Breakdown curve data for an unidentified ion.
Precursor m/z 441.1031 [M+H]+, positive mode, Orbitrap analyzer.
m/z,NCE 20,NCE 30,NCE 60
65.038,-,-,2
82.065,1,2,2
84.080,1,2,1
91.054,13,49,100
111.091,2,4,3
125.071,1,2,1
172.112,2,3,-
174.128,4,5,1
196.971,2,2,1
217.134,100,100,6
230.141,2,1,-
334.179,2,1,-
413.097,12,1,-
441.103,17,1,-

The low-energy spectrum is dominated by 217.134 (C13H17N2O+), the high-energy spectrum by 91.054 (C7H7+).
Question: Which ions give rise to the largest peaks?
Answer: 217.134 C13H17N2O+; 91.054 C7H7+
Question: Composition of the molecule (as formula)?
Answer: C20H21BrN6O
Question: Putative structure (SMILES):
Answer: C1CN(Cc2ccccc2)CCC1NC(=O)c1nnn(-c2ccc(Br)cc2)n1
